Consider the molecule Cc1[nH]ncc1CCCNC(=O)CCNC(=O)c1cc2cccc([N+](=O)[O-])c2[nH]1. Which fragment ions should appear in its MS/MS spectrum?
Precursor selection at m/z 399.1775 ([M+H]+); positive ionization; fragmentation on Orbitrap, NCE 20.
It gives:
399.1771	167
260.0666	244
237.1346	51
211.1554	33
194.1287	91
189.0298	26
175.0503	34
164.1182	40
140.1181	999
123.0916	48
